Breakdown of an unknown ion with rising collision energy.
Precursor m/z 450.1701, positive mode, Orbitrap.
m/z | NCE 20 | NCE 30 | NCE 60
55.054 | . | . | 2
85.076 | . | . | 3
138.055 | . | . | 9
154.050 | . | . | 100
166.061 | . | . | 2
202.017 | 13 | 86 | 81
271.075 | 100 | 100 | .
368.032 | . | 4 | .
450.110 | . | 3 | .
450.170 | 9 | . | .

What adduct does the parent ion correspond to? [M+H]+
Give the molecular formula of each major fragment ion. 271.075 C11H15N2O4S+, 202.017 C7H8NO4S+
Candidate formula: C21H27N3O6S
Assigned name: METHYL 4-({2-[(4-ETHOXYPHENYL)(METHYL)CARBAMOYL]PYRROLIDIN-1-YL}SULFONYL)-1-METHYL-1H-PYRROLE-2-CARBOXYLATE
Best-matching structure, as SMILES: CCOc1ccc(N(C)C(=O)C2CCCN2S(=O)(=O)c2cc(C(=O)OC)n(C)c2)cc1
